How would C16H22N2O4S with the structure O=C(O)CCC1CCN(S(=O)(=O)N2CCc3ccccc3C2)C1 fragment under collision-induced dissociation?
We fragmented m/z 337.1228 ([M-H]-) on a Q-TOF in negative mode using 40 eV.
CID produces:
    64.969,5 (HO2S-)
    79.956,6 (O3S-)
    79.979,9 (H2NO2S-)
    124.077,30 (C7H10NO-)
    142.086,100 (C7H12NO2-)
    162.061,9 (C6H12NO2S-)
    166.122,6
    196.044,4 (C9H10NO2S-)
    204.033,19 (C7H10NO4S-)
    257.166,4
